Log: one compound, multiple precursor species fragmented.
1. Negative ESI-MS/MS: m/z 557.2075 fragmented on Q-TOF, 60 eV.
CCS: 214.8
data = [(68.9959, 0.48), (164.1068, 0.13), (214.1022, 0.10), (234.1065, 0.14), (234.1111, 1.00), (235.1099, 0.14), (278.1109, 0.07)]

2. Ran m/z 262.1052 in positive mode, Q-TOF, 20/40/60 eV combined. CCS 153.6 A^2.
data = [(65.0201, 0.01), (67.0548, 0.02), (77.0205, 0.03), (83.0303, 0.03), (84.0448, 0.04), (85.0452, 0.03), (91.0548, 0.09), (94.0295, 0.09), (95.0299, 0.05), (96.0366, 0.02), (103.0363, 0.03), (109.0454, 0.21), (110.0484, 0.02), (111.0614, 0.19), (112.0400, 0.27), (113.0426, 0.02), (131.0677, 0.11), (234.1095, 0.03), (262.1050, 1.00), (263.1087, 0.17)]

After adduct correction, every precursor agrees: 279.1074 from 557.2075 as [2M-H]-; 279.1085 from 262.1052 as [M+H-H2O]+.
Formula: C12H16F3NO3
Fragments: from the [2M-H]- precursor, 234.1111 C11H15F3NO-; 164.1068 C10H14NO-; 68.9959 CF3-
Smiles: O=C(O)C1CC1C(=O)NC(C1CCCC1)C(F)(F)F
